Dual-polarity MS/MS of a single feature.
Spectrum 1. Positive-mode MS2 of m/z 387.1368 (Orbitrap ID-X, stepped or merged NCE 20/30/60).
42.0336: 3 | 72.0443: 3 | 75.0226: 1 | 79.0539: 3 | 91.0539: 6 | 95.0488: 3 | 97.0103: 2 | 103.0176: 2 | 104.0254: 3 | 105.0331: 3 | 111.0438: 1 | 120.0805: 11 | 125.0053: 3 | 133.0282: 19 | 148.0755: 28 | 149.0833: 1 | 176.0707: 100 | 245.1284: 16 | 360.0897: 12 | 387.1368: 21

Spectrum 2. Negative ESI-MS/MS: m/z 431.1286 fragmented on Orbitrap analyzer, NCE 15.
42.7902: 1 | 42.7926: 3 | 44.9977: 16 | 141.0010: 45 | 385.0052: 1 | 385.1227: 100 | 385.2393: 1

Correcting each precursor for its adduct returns 386.1295 from 387.1368 as [M+H]+; 386.1304 from 431.1286 as [M+HCOO]-.
1. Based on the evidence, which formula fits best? C20H22N2O4S
2. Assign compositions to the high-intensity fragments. from the [M+HCOO]- precursor, 385.1227 C20H21N2O4S-; 141.0010 C6H5O2S-
3. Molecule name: N1,N1-dimethyl-N3-[(1r,3r)-3-(benzenesulfonyl)cyclobutyl]benzene-1,3-dicarboxamide
4. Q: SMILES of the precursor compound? C1C(NC(=O)c2cccc(C(=O)N(C)C)c2)CC1S(=O)(=O)c1ccccc1
